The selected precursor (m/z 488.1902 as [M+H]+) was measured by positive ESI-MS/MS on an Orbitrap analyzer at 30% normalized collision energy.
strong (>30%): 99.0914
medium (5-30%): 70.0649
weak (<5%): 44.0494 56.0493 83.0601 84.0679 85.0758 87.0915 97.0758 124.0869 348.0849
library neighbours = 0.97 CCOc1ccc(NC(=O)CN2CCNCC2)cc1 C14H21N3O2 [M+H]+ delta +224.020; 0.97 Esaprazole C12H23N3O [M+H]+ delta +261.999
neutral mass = 487.1831
candidate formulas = C24H24F3N5O3 (-0.4 ppm), C12H27F5N9O4P (-3.0 ppm), C20H26N9O4P (-3.3 ppm), C13H27ClF5N9O3 (-3.3 ppm); 132 CHNOPSFCl formulas within 5 ppm
formula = C24H24F3N5O3
smiles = Cc1cc(-c2nc(CN3CCNCC3)no2)cc2c1C(=O)N(Cc1ccc(OC(F)(F)F)cc1)C2
